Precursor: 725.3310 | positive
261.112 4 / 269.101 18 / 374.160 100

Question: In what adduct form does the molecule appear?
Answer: [2M+Na]+
Question: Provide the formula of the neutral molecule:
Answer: C19H21N5O2
Question: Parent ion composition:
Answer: C38H42N10NaO4+
Question: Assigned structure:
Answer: CC(=O)NC(C)C(=O)Nc1nc2ccccc2n1CCc1ccccn1
Question: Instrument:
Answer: Bruker timsTOF Pro 2
Question: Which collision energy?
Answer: stepped 20/40/60 eV
Question: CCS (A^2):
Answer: 258.5
